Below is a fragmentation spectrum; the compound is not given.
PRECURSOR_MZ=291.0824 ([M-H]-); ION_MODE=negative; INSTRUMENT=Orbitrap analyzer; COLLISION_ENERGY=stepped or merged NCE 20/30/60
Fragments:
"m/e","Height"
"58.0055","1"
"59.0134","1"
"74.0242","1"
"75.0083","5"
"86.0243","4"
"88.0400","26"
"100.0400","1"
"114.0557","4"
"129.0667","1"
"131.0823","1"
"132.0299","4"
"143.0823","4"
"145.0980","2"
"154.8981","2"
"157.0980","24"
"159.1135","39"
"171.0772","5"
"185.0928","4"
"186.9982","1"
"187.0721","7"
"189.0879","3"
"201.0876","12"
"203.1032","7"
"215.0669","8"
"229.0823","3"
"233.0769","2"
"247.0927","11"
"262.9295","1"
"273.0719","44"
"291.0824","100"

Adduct [M-H]- -> M = 291.0824 + 1.0073 = 292.0897 Da
Against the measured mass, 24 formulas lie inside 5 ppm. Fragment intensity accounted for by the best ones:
C11H17FN2O4S +1.3 ppm, 69%
C10H15F2N4O2P -1.3 ppm, 56%
C8H18F2N2O5S -2.6 ppm, 83%
C10H16N2O8 -3.4 ppm, 98%
Fragments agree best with C10H16N2O8, which has 4 rings plus double bonds and a -3.4 ppm error.
So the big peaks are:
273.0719 C10H13N2O7-, loss of water (H2O)
247.0927 C9H15N2O6-, loss of carbon dioxide (CO2)
215.0669 C8H11N2O5-, loss of C2H4O3
201.0876 C8H13N2O4-, loss of C2H2O4
159.1135 C7H15N2O2-, loss of C3O6
157.0980 C7H13N2O2-, loss of C3H2O6
88.0400 C3H6NO2-, loss of C7H9NO6
The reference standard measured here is EDTA, C10H16N2O8, O=C(O)CN(CCN(CC(=O)O)CC(=O)O)CC(=O)O.
How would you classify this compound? Tetracarboxylic acids and derivatives
Known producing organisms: Perilla frutescens, Microcystis aeruginosa
